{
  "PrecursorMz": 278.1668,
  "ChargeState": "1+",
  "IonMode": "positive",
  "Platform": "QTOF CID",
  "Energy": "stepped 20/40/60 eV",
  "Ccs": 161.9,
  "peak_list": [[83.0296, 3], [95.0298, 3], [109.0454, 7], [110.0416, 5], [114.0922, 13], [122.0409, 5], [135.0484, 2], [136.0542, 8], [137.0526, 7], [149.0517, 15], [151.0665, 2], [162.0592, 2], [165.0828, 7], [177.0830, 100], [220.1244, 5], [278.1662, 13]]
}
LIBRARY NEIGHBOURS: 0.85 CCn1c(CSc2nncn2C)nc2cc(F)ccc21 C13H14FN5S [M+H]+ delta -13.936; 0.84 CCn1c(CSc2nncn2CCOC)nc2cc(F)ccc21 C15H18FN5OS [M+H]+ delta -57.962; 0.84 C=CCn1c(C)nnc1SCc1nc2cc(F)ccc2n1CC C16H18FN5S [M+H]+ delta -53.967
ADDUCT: [M+H]+
FORMULA: C15H20FN3O
FRAGMENTS: 177.0830 C10H10FN2+, 165.0828 C9H10FN2+, 149.0517 C8H6FN2+, 137.0526 C7H6FN2+, 114.0922 C6H12NO+
SMILES: CCn1c(CN(CCO)C2CC2)nc2cc(F)ccc21
